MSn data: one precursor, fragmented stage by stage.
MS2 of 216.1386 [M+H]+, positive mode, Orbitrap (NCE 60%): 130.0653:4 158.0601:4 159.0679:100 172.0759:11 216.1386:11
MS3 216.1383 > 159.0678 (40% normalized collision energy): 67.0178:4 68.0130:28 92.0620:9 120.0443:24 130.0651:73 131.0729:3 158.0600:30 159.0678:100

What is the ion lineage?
C14H18NO+ -(C4H9)-> C10H9NO+
Question: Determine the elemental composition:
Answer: C14H17NO
Question: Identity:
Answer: 2-Pentyl-1H-quinolin-4-one
Question: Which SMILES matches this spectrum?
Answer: CCCCCc1cc(=O)c2ccccc2[nH]1
